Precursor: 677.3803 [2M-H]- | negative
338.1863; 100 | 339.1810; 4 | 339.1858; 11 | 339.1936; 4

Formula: C20H25N3O2
Instrument: Bruker timsTOF Pro 2
Collision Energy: 20 eV
Ccs: 269.3
